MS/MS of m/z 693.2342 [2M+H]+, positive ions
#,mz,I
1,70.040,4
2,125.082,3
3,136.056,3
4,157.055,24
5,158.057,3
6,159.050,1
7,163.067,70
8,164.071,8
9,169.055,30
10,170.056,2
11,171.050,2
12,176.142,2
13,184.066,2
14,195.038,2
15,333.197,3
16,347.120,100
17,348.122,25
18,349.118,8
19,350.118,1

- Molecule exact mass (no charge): 346.1124
- Top-ranked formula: C14H15FN8S
- Assigned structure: c1(C)ccc(F)c(-n2nnnc2CSc2nnc(N)n2C2CC2)c1
- Which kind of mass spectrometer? Bruker timsTOF Pro 2
- Which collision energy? stepped 20/40/60 eV
- CCS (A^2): 245.7
